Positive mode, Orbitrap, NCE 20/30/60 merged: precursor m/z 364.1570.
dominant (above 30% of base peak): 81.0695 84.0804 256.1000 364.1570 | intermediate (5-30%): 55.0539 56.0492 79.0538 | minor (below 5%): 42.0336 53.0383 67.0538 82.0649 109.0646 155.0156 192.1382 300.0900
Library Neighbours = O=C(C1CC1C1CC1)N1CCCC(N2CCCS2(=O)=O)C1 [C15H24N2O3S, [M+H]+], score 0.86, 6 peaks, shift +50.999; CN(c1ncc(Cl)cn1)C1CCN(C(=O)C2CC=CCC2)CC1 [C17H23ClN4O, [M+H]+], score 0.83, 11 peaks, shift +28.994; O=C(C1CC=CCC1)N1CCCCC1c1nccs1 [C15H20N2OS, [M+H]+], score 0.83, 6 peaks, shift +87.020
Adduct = [M+H]+
Formula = C19H25NO4S
Rdbe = 8
Smiles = COc1ccc(S(=O)(=O)C2CCN(C(=O)C3CC=CCC3)CC2)cc1
